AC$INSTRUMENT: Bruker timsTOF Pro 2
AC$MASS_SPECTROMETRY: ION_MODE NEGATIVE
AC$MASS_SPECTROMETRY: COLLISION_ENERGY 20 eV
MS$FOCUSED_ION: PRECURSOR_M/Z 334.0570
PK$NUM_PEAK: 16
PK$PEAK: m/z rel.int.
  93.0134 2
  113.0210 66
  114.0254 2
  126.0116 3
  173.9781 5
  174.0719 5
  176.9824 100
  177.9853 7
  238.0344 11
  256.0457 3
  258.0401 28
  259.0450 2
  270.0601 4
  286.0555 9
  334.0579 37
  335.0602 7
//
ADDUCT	[M-H]-
FORMULA	C13H15F2NO5S
SMILES	Fc1cccc(S(=O)(=O)N2CCCC2(COC)C(=O)O)c1F
